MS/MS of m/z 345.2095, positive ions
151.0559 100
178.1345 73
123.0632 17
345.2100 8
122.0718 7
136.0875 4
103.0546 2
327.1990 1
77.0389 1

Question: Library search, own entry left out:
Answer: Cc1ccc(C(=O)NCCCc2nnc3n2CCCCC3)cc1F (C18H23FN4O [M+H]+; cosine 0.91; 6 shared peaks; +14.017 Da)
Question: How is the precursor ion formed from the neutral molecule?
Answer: [M+H]+
Question: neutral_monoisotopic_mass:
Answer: 344.2012
Question: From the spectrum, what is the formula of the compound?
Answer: C19H25FN4O
Question: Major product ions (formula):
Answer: 151.0559 C9H8FO+, 136.0875 C7H10N3+, 122.0718 C6H8N3+
Question: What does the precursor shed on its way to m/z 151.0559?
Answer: C10H18N4
Question: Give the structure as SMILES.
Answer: Cc1cc(C(=O)NCCCc2nnc3n2CCCCC3)cc(C)c1F
Question: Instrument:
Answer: Bruker timsTOF Pro 2
Question: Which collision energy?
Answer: 40 eV
Question: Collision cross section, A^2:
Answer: 191.5
